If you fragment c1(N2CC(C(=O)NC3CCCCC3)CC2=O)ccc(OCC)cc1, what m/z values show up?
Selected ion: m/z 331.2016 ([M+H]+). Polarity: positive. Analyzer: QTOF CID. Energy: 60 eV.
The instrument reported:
[77.040,0.03] C6H5+,[93.034,0.03] C6H5O+,[94.042,0.23] C6H6O+,[122.061,1.00] C7H8NO+,[150.092,0.25] C9H12NO+
CCS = 191.4
